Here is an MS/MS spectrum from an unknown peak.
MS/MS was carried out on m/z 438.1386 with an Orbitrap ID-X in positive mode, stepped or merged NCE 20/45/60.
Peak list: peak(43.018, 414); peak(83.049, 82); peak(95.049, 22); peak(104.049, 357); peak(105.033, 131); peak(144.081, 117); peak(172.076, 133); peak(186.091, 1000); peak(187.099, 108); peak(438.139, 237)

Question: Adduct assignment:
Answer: [M+H]+
Question: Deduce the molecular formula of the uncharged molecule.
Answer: C24H23NO5S
Question: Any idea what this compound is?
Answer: Aleglitazar
Question: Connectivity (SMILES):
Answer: COC(Cc1ccc(OCCc2nc(-c3ccccc3)oc2C)c2ccsc12)C(=O)O
